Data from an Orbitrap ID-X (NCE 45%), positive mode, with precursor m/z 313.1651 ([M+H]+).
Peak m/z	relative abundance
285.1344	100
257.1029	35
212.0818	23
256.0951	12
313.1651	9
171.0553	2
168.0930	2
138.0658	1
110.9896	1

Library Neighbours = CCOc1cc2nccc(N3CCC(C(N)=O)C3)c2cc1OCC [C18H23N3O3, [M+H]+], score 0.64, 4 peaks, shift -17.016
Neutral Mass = 312.1586
Candidate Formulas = C16H24O6 (+1.7 ppm), C14H26F2O3S (+2.4 ppm), C17H20N4O2 (-2.6 ppm), C8H22FN8O2P (-2.9 ppm), C11H25ClN4O4 (+4.5 ppm); 16 CHNOPSFCl formulas within 5 ppm
Formula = C17H20N4O2
Fragments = 285.1344 C15H17N4O2+, 257.1029 C13H13N4O2+, 256.0951 C13H12N4O2+
Groups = benzene ring; pyrazole
Smiles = CCOc1ccc(-n2nc3c(OCC)nnc(C)c3c2C)cc1
